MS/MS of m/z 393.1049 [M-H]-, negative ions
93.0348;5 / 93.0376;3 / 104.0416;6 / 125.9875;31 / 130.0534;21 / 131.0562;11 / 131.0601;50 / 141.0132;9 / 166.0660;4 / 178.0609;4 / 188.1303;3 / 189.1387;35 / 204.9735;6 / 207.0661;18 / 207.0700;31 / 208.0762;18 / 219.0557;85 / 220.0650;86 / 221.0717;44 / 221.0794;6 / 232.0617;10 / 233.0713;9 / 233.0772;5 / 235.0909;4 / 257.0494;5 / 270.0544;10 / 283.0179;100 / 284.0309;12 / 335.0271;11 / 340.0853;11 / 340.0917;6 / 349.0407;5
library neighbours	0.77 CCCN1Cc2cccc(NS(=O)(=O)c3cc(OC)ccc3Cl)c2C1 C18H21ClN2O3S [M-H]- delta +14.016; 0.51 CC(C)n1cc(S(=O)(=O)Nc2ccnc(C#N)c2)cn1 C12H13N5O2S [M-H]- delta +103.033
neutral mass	394.1118
candidate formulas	C19H23ClN2O3S (+1.0 ppm), C20H18F4N2S (-1.3 ppm), C20H18N4O3S (+5.6 ppm); 186 CHNOPSFCl formulas within 10 ppm
formula	C19H23ClN2O3S
smiles	CCCCN1Cc2cccc(NS(=O)(=O)c3cc(OC)ccc3Cl)c2C1
name	N-(2-butyl-2,3-dihydro-1H-isoindol-4-yl)-2-chloro-5-methoxybenzene-1-sulfonamide
instrument	Bruker timsTOF Pro 2
collision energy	60 eV
ccs	193.2
